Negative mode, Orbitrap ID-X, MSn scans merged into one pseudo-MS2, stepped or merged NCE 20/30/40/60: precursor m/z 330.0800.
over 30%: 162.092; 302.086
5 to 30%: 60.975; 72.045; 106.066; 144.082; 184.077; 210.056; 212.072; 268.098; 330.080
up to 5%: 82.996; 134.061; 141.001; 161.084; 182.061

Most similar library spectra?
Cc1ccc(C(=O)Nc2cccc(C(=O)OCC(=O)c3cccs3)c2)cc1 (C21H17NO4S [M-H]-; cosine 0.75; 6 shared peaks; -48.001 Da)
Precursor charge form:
[M-H]-
Candidate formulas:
C12H24Cl2NO3P (+0.6 ppm), C17H17NO4S (-1.7 ppm), C11H16F3NO7 (-1.8 ppm); 35 CHNOPSFCl formulas within 5 ppm
So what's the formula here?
C17H17NO4S
Identify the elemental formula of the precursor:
C17H16NO4S-
Which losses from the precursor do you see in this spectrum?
CO (carbon monoxide) to 302.086
Rings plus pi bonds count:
10
Can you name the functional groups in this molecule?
ester, amide, ketone, benzene ring, thiophene
Structure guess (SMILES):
CCC(=O)Nc1cc(C(=O)OCC(=O)c2cccs2)ccc1C
